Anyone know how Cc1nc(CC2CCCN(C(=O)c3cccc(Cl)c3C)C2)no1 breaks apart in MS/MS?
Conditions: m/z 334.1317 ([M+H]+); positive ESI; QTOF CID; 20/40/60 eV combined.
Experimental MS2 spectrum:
TALL, over 30%:
125.0157 [C7H6Cl+]; 153.0109 [C8H6ClO+]; 334.1322 [C17H21ClN3O2+]
MEDIUM, 5 to 30%:
89.0391 [C7H5+]
SHORT, up to 5%:
98.9999
